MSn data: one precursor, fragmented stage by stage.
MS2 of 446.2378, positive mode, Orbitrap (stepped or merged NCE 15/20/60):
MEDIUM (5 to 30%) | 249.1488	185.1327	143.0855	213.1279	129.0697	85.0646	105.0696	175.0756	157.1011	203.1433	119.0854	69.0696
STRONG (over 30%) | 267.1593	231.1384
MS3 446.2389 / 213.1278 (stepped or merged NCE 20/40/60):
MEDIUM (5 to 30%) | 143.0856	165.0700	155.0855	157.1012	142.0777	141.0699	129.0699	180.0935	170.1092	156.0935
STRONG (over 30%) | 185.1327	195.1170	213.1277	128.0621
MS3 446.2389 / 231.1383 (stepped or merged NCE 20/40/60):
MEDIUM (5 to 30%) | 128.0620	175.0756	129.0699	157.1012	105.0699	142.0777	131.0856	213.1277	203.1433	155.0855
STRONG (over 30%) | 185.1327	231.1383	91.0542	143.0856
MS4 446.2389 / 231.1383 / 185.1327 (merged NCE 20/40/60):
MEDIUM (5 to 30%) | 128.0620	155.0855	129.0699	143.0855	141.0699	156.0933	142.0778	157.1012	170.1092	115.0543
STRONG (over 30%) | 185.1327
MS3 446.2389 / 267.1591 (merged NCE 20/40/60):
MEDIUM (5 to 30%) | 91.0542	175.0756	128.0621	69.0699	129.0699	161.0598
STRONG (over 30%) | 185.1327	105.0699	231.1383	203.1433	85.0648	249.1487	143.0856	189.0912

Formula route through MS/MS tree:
C21H36NO9+, minus C6H19NO8 gives C15H17O+
C21H36NO9+, minus C6H17NO7 gives C15H19O2+, minus CH2O2 gives C14H17+
C21H36NO9+, minus C6H13NO5 gives C15H23O4+
Identify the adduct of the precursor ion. [M+NH4]+. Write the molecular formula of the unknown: C21H32O9. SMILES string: C=C1C(=O)OC2CC(C)=C(C(C)CCCOC3OC(CO)C(O)C(O)C3O)C(O)C12.
